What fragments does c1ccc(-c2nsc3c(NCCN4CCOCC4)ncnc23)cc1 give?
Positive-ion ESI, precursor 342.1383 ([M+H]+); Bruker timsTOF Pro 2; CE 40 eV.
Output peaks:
114.092 166 C6H12NO+
255.071 999 C13H11N4S+
257.068 66
